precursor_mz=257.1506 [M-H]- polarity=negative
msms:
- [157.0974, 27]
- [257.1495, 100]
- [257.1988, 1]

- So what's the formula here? C12H22N2O4
- Proposed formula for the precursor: C12H21N2O4-
- Structure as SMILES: CC(C)(C)OC(=O)N1CCC(C(N)C(=O)O)CC1
- Which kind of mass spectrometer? Orbitrap ID-X
- Which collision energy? NCE 20
